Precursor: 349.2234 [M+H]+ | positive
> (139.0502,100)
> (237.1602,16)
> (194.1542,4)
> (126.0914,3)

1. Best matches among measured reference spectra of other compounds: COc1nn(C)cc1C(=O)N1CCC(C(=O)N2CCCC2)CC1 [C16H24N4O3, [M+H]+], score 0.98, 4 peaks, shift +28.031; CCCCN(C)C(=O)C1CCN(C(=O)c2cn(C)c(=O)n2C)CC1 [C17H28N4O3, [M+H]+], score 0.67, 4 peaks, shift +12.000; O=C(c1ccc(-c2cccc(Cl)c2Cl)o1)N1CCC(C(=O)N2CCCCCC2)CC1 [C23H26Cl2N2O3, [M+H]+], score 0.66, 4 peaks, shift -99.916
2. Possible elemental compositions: C18H28N4O3 (0.0 ppm), C12H29N8O2P (+2.9 ppm), C13H28F4N4O2 (+3.7 ppm), C11H25FN10O2 (+4.4 ppm), C16H33N2O4P (-4.8 ppm); 12 CHNOPSFCl formulas within 5 ppm
3. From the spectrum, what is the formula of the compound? C18H28N4O3
4. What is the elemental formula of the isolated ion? C18H29N4O3+
5. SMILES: COc1nn(C)cc1C(=O)N1CCC(C(=O)N2CCCC(C)C2)CC1
6. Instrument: Orbitrap ID-X
7. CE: NCE 30%
